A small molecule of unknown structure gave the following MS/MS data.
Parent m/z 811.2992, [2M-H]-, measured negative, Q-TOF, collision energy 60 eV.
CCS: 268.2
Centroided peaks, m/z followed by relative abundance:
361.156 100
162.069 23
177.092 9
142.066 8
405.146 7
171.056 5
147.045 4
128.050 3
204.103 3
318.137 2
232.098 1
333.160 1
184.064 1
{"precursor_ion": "C46H43N4O10-", "fragments": "361.156 C22H21N2O3-; 177.092 C11H13O2-; 142.066 C10H8N-", "formula": "C23H22N2O5", "groups": "carboxylic acid, amide, methoxy, benzene ring, pyridine", "smiles": "c1(OC)cc2c(cc1OC)C(CC(=O)O)N(C(=O)c1ccc3ccccc3n1)CC2"}
